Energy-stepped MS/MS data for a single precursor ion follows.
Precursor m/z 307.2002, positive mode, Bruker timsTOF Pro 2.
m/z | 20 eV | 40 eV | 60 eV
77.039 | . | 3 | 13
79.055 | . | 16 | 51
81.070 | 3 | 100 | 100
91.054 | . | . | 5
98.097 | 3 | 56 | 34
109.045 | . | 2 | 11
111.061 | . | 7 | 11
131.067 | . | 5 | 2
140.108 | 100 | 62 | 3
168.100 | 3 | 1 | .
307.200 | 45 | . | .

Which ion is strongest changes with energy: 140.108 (C8H14NO+) at the low end, 81.070 (C6H9+) at the high end.
Adduct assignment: [M+H]+. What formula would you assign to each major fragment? 140.108 C8H14NO+, 111.061 C7H8F+, 109.045 C7H6F+, 98.097 C6H12N+, 81.070 C6H9+, 79.055 C6H7+, 77.039 C6H5+. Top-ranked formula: C15H25F3N2O. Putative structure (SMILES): C1CC(NC2CCC(C(F)(F)F)CC2)CCC1NC(C)=O.
